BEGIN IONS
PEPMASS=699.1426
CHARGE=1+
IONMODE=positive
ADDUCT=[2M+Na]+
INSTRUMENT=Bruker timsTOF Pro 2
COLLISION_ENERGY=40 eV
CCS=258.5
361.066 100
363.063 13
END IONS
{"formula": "C15H18N2O3S2"}
